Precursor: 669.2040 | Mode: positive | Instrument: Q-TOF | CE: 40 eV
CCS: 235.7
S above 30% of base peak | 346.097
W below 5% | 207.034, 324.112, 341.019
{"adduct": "[2M+Na]+", "neutral_mass": "323.1070", "formula": "C18H14FN3O2", "precursor_ion": "C36H28F2N6NaO4+"}
